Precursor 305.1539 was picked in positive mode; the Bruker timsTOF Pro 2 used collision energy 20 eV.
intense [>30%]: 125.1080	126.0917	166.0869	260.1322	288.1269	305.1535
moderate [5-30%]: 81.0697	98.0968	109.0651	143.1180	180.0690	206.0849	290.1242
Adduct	[M+H]+
Formula	C13H24N2O4S
Smiles	O=S(=O)(CC(=O)N1CC(C(N)=O)CCC1C)CC(C)C
